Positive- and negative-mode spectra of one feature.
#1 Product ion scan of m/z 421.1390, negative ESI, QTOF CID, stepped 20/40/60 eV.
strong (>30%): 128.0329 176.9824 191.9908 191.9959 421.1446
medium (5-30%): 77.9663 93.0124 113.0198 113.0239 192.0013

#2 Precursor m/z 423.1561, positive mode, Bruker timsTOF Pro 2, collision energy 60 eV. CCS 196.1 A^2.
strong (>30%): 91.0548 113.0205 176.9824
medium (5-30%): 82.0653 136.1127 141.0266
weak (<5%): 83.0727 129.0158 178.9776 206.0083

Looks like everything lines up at 422.1463 from 421.1390 as [M-H]-, 422.1488 from 423.1561 as [M+H]+ neutral.
- From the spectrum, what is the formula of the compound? C21H24F2N2O3S
- Determine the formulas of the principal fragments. from the [M-H]- precursor, 176.9824 C6H3F2O2S-, 77.9663 NO2S-
- Please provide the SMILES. O=S(=O)(c1ccc(F)c(F)c1)N1CCC(C(=O)NCCCc2ccccc2)CC1
